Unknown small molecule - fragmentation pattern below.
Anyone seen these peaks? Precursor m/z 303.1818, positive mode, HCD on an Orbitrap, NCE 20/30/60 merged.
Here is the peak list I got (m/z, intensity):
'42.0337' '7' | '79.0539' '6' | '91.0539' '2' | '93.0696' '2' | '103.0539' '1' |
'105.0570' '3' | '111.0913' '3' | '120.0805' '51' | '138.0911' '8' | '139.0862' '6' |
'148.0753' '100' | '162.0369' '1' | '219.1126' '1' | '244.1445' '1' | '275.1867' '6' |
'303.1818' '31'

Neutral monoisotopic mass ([M+H]+): 303.1818 - 1.0073 = 302.1745 Da
9 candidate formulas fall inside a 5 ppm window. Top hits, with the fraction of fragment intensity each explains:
C16H22N4O2 +0.8 ppm, 99%
C9H22N10S -1.5 ppm, 39%
C13H23FN4O3 -3.0 ppm, 48%
C14H27N2O3P -4.7 ppm, 47%
Fragment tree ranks C16H22N4O2 first (+0.8 ppm, RDBE 8).
Which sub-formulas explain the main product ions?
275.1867 C15H23N4O+, loss of carbon monoxide (CO)
148.0753 C9H10NO+, loss of C7H13N3O
120.0805 C8H10N+, loss of C8H13N3O2
79.0539 C6H7+, loss of C10H16N4O2
42.0337 C2H4N+, loss of C14H19N3O2
With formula C16H22N4O2, the structure that explains the spectrum is CN(C)c1cccc(C(=O)N2CC(N3CCNC(=O)C3)C2)c1.
Closely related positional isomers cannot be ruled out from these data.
